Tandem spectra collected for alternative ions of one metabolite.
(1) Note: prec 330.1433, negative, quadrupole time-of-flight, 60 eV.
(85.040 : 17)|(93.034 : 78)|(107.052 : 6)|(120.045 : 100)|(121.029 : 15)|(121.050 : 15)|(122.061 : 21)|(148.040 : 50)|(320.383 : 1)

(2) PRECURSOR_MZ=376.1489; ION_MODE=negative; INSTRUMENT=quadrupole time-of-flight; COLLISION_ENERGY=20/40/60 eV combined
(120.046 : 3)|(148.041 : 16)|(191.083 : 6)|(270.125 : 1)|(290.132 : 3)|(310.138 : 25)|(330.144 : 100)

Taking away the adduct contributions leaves 331.1506 from 330.1433 as [M-H]-; 331.1507 from 376.1489 as [M+HCOO]-.
FORMULA: C15H20F3N3O2
FRAGMENTS: from the [M-H]- precursor, 148.040 C8H6NO2-, 122.061 C7H8NO-, 120.045 C7H6NO-, 93.034 C6H5O-, 85.040 C3H5N2O-
SMILES: O=C(NCc1cccc(O)c1)N1CCCN(CC(F)(F)F)CC1
